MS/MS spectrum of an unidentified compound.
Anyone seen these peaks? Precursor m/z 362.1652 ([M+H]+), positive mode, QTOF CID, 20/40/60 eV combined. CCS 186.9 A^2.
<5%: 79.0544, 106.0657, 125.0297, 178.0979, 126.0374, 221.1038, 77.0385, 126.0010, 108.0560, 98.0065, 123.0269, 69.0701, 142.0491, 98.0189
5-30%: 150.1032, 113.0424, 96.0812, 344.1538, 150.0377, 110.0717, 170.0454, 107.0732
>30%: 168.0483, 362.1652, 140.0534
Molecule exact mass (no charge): 361.1572. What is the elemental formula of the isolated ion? C17H24N5O2S+. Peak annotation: 168.0483 C8H10NOS+, 150.1032 C8H12N3+, 140.0534 C7H10NS+. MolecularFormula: C17H23N5O2S. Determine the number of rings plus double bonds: 9. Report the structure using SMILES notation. Cn1ccc(N2CCCC(NC(=O)c3scnc3C(C)(C)C)C2=O)n1.
